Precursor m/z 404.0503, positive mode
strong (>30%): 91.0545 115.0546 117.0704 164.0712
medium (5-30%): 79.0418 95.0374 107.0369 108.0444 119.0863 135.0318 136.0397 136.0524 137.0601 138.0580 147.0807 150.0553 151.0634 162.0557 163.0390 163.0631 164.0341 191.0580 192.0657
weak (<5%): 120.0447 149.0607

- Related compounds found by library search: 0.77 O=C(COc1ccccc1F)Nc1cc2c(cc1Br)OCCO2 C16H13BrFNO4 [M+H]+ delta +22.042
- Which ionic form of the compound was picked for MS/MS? [M+H]+
- MolecularFormula: C19H18BrNO4
- Precursor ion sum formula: C19H19BrNO4+
- Assign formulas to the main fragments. 192.0657 C10H10NO3+; 164.0712 C9H10NO2+; 117.0704 C9H9+; 115.0546 C9H7+; 91.0545 C7H7+
- Anyone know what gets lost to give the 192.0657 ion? C9H9BrO
- Which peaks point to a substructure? 91.0545 = benzyl/tropylium
- Candidate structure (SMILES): c1cc2c(cc1OCC(=O)Nc1cc3c(cc1Br)OCCO3)CCC2
- MS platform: Bruker timsTOF Pro 2
- Energy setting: 60 eV
- Collision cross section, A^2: 191.3
